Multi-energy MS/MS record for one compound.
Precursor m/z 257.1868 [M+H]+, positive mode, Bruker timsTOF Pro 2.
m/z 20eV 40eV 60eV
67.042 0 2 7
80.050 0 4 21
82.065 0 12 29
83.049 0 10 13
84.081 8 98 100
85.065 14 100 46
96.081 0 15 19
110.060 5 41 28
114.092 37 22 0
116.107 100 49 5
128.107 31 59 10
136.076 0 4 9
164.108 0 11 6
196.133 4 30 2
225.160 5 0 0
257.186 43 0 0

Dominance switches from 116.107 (C6H14NO+) to 84.081 (C5H10N+) across the collision energy range.
Give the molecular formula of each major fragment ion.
196.133 C11H18NO2+; 164.108 C10H14NO+; 128.107 C7H14NO+; 116.107 C6H14NO+; 114.092 C6H12NO+; 110.060 C6H8NO+; 96.081 C6H10N+; 85.065 C5H9O+
Formula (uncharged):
C13H24N2O3
Elucidated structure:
COC1CCCN(C(=O)C2(OC)CCNCC2)C1
